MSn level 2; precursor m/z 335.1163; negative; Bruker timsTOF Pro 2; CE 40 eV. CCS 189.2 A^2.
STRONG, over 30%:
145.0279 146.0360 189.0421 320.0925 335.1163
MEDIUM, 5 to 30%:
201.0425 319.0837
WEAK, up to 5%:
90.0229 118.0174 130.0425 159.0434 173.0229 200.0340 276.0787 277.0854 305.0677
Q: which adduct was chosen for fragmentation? [M-H]-
Anyone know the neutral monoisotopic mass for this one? 336.1222
Proposed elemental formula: C18H16N4O3
Peak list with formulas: 320.0925 C17H12N4O3-; 319.0837 C17H11N4O3-; 201.0425 C9H5N4O2-; 189.0421 C8H5N4O2-; 146.0360 C7H4N3O-; 130.0425 C7H4N3-
Compound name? N-(4-methoxy-2,3-dihydro-1H-inden-1-yl)-4-oxo-3H,4H-pyrido[3,4-d]pyrimidine-6-carboxamide
SMILES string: COc1cccc2c1CCC2NC(=O)c1cc2c(=O)[nH]cnc2cn1
